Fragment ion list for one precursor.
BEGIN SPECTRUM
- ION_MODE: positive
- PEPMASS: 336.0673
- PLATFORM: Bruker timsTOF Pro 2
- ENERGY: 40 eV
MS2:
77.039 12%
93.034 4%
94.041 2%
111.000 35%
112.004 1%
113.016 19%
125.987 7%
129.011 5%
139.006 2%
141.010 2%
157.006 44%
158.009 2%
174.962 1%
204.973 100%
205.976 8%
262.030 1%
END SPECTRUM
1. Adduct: [M+H]+
2. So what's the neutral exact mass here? 335.0594
3. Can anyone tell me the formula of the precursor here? C13H19ClNO5S+
4. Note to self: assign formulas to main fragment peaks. 204.973 C7H6ClO3S+; 113.016 C6H6Cl+; 111.000 C6H4Cl+
5. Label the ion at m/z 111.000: C6H4Cl+
6. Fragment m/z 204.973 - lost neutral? C6H13NO2
7. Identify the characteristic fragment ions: 77.039 = phenyl
8. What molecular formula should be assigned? C13H18ClNO5S
9. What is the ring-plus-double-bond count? 5
10. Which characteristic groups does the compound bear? carboxylic acid; methoxy; sulfonamide; benzene ring; aryl chloride
11. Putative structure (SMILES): CCN(CC(C)C(=O)O)S(=O)(=O)c1ccc(Cl)cc1OC
